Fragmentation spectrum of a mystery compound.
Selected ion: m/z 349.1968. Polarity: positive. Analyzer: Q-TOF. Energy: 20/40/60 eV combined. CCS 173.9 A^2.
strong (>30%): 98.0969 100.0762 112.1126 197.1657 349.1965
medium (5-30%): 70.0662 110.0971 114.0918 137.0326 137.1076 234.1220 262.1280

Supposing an [M+H]+ ion, M works out to 349.1968 - 1.0073 = 348.1895 Da.
There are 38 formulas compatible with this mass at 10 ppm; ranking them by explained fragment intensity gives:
C15H28N2O7 -0.4 ppm, 100%
C14H23F3N6O +2.8 ppm, 100%
C16H24N6O3 -4.2 ppm, 100%
C14H29ClN6S +9.3 ppm, 100%
Fragment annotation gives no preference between C14H23F3N6O and C15H28N2O7; C14H23F3N6O is the formula (+2.8 ppm, RDBE 5).
Candidate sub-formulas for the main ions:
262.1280 C10H15F3N5+, loss of morpholine (C4H9NO)
197.1657 C11H21N2O+, loss of C3H3F3N4
137.1076 C8H13N2+, loss of C6H11F3N4O
114.0918 C6H12NO+, loss of C8H12F3N5
112.1126 C7H14N+, loss of C7H10F3N5O
110.0971 C7H12N+, loss of C7H12F3N5O
100.0762 C5H10NO+, loss of C9H14F3N5; methylene-morpholinium
98.0969 C6H12N+, loss of C8H12F3N5O
70.0662 C4H8N+, loss of C10H16F3N5O
Solution: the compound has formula C14H23F3N6O and SMILES FC(F)(F)Cn1nnnc1CN1CCCCC1CN1CCOCC1.
